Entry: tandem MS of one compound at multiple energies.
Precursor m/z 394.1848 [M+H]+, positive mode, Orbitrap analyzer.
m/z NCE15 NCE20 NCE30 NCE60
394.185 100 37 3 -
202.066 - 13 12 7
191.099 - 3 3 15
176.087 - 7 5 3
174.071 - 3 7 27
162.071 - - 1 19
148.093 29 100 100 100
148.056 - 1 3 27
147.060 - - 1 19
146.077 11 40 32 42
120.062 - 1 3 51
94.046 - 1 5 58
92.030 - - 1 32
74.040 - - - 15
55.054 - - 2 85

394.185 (C19H23F3N5O+) rules the low-energy spectrum, and 148.093 (C7H12F2N+) rules the high-energy one.
Q: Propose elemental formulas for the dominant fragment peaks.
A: 191.099 C8H13F2N2O+, 148.093 C7H12F2N+, 146.077 C7H10F2N+, 120.062 C5H8F2N+, 94.046 C3H6F2N+, 92.030 C3H4F2N+, 74.040 C3H5FN+, 55.054 C4H7+
Q: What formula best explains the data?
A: C19H22F3N5O
Q: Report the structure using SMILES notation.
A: O=C(NC1CCN(CC(F)F)CC1)c1nnn(-c2ccc(F)cc2)c1C1CC1
